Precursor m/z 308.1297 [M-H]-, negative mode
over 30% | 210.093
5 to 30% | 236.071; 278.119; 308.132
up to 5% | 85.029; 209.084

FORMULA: C19H19NO3
NEUTRAL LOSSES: CH2O (formaldehyde) to 278.119
GROUPS: amide, benzene ring
SMILES: c1ccc(NC(=O)C2CCOC2)cc1-c1ccc2c(c1)CCO2
INSTRUMENT: Bruker timsTOF Pro 2
COLLISION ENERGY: 40 eV
CCS: 185.5
